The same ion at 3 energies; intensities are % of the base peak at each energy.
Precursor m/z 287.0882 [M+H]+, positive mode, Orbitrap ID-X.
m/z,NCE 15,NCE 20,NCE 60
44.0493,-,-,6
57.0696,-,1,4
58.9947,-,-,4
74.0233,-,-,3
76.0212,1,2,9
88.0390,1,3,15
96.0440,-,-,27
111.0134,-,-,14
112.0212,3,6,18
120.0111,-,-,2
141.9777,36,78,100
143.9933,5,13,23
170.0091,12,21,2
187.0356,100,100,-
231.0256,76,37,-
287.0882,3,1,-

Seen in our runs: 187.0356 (C7H11N2S2+) tops the low-energy scan, 141.9777 (C5H4NS2+) tops the high-energy scan.
1. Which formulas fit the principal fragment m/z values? 231.0256 C8H11N2O2S2+, 187.0356 C7H11N2S2+, 170.0091 C7H8NS2+, 143.9933 C5H6NS2+, 141.9777 C5H4NS2+, 112.0212 C5H6NS+, 111.0134 C5H5NS+, 96.0440 C5H6NO+
2. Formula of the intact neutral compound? C12H18N2O2S2
3. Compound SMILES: CC(C)(C)OC(=O)NCCSSc1ccccn1
